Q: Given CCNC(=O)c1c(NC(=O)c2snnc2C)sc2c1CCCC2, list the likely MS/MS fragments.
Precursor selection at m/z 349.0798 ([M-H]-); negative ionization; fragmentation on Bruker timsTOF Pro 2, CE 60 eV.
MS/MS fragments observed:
strong, > 30 %: 70.996,205.044 [C10H9N2OS-]
medium, 5–30 %: 137.043 [C8H9S-],150.002 [C7H4NOS-],176.042 [C9H8N2S-],177.012 [C8H5N2OS-],190.021 [C9H6N2OS-],203.028 [C10H7N2OS-],231.059 [C12H11N2OS-],233.075 [C12H13N2OS-]
weak, ≤ 5 %: 149.030 [C8H7NS-],151.010,178.033 [C9H8NOS-],221.039 [C10H9N2O2S-]
Ion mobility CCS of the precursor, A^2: 181.3
